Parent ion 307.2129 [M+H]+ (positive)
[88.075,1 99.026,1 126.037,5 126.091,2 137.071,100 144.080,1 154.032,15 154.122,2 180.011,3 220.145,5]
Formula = C16H26N4O2
Precursor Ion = C16H27N4O2+
Fragments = 220.145 C12H18N3O+; 137.071 C7H9N2O+
Instrument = Orbitrap ID-X
Collision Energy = NCE 45%
